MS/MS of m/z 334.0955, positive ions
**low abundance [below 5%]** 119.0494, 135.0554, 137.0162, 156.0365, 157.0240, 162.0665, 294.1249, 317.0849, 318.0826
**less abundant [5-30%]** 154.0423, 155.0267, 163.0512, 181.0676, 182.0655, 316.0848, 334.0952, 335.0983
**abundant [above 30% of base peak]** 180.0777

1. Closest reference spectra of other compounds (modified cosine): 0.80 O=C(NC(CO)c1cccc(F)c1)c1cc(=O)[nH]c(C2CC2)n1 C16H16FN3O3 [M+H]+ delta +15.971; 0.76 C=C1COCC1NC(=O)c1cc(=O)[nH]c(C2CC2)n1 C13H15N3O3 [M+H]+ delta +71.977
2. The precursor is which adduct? [M+H]+
3. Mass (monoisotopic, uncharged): 333.0880
4. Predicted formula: C16H16ClN3O3
5. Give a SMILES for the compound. O=C(NC(CO)c1cccc(Cl)c1)c1cc(=O)[nH]c(C2CC2)n1
6. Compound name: N-[1-(3-chlorophenyl)-2-hydroxyethyl]-2-cyclopropyl-6-oxo-1,6-dihydropyrimidine-4-carboxamide
7. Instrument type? Bruker timsTOF Pro 2
8. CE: 20 eV
9. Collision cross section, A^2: 186.0
